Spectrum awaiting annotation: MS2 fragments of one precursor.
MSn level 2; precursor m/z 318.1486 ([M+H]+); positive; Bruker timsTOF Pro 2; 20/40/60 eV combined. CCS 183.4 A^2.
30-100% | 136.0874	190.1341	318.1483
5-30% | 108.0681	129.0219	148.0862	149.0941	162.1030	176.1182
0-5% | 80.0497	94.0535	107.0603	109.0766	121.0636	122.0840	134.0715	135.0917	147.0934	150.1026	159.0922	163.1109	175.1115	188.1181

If [M+H]+ is correct, the neutral compound is 318.1486 - 1.0073 = 317.1413 Da.
Formula: C16H20ClN5, +1.9 ppm, RDBE 9 (one of 42 candidates at 10 ppm).
Main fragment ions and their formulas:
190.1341 C11H16N3+, loss of C5H5ClN2
176.1182 C10H14N3+, loss of C6H7ClN2
162.1030 C9H12N3+, loss of C7H9ClN2
149.0941 C8H11N3+, loss of C8H10ClN2
148.0862 C8H10N3+, loss of C8H11ClN2
136.0874 C7H10N3+, loss of C9H11ClN2
129.0219 C5H6ClN2+, loss of C11H15N3
108.0681 C6H8N2+, loss of C10H13ClN3
107.0603 C6H7N2+, loss of C10H14ClN3
Final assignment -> 3-chloro-N-[1-(6-ethylpyrimidin-4-yl)piperidin-4-yl]pyridin-4-amine, C16H20ClN5, CCc1cc(N2CCC(Nc3ccncc3Cl)CC2)ncn1
